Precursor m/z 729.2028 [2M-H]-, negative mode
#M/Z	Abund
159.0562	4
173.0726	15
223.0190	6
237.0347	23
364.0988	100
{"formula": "C16H19N3O5S", "fragments": "173.0726 C10H9N2O-; 159.0562 C9H7N2O-", "smiles": "COc1ccccc1-n1cc(S(=O)(=O)N2CCCCC2C(=O)O)cn1", "instrument": "Bruker timsTOF Pro 2", "collision_energy": "stepped 20/40/60 eV", "ccs": "245.9"}
